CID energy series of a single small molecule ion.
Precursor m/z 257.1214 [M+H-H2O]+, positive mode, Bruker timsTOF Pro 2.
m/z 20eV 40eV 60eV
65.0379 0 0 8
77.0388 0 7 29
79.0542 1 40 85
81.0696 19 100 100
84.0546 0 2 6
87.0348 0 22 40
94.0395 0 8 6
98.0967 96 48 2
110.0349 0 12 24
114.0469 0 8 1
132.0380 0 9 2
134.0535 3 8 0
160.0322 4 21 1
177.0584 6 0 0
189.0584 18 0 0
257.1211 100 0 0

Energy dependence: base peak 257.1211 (C11H15F2N4O+) at low CE -> 81.0696 (C6H9+) at high CE.
{"fragments": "189.0584 C6H7F2N4O+, 160.0322 C5H4F2N3O+, 110.0349 C4H4N3O+, 98.0967 C6H12N+, 81.0696 C6H9+, 79.0542 C6H7+, 77.0388 C6H5+", "formula": "C11H16F2N4O2", "name": "1-[1-(difluoromethyl)-1H-pyrazol-4-yl]-3-{[(1R,2S)-2-hydroxycyclopentyl]methyl}urea", "smiles": "O=C(NCC1CCCC1O)Nc1cnn(C(F)F)c1"}
